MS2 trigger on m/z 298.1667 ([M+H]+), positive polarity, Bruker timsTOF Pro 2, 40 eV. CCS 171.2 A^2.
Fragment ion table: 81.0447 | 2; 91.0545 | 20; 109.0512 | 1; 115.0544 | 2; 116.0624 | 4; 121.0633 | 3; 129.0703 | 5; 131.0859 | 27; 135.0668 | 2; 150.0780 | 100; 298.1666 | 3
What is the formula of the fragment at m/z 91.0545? C7H7+. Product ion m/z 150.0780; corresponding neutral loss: C10H12O. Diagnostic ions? 91.0545 = benzyl/tropylium. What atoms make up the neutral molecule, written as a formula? C16H19N5O. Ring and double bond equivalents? 10. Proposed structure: Cc1nnc2ccc(NC(CCCO)c3ccccc3)nn12.
